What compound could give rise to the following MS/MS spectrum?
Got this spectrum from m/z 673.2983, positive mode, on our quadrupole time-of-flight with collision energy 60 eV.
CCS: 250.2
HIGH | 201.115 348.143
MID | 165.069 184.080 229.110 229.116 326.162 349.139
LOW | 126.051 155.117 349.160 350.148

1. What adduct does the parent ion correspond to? [2M+Na]+
2. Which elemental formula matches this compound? C17H19N5O2
3. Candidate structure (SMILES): Cc1nnc(N2CCCC2C(=O)NCc2ccco2)c(C#N)c1C
